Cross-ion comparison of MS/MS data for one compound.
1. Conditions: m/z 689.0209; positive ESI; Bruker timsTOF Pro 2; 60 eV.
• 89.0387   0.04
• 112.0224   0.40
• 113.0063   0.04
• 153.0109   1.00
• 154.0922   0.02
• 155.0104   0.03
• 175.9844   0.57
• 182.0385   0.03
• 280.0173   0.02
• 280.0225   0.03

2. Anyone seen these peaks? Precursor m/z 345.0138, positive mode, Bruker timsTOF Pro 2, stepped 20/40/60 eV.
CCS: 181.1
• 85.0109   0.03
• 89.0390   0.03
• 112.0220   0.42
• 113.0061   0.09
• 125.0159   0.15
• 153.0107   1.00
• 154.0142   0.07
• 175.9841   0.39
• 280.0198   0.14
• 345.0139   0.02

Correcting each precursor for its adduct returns 344.0068 from 689.0209 as [2M+H]+, 344.0065 from 345.0138 as [M+H]+.
1. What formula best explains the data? C13H13ClN2O3S2
2. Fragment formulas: from the [M+H]+ precursor, 175.9841 C5H6NO2S2+; 153.0107 C8H6ClO+; 125.0159 C7H6Cl+; 112.0220 C5H6NS+; 85.0109 C4H5S+
3. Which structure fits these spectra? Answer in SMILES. Cc1ccc(C(=O)NCc2ccc(S(N)(=O)=O)s2)c(Cl)c1
